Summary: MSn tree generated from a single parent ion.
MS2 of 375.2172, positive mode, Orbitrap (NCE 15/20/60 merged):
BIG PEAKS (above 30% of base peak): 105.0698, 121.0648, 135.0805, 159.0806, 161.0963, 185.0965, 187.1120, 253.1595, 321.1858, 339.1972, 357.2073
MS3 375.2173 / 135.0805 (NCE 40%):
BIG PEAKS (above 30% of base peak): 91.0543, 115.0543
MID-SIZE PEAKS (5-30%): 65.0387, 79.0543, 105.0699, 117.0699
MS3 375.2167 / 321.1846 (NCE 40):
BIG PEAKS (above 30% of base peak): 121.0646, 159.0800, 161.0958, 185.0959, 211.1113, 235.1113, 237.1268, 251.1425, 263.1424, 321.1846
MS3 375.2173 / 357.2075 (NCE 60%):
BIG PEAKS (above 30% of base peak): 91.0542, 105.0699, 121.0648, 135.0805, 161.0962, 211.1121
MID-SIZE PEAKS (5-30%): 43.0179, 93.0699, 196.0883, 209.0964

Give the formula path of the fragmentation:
C22H31O5+, minus C13H20O4 gives C9H11O+
C22H31O5+, minus H6O3 gives C22H25O2+
C22H31O5+, minus H2O gives C22H29O4+
Question: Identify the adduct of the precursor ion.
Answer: [M+H]+
Question: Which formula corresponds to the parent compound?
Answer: C22H30O5
Question: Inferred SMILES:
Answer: C12(C)CC(O)C3C(CC(C)C4=CC(=O)C=CC43C)C1CCC2(O)C(=O)CO
Question: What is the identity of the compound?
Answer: methylprednisolone
